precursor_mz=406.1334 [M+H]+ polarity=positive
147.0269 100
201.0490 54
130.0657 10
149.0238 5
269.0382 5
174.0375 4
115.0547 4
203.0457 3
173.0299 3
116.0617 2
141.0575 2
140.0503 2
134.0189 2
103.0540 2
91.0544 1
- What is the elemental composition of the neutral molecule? C21H19N5O2S
- Exercise: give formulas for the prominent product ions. 269.0382 C14H9N2O2S+
- Detected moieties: amide; benzene ring; thiazole; pyrimidine; alkyne
- Elucidated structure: C#CCCC1(CCNC(=O)c2cnc3sc(Cc4ccccc4)cn3c2=O)N=N1
- Which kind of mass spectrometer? Bruker timsTOF Pro 2
- Energy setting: 60 eV
- CCS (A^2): 199.5
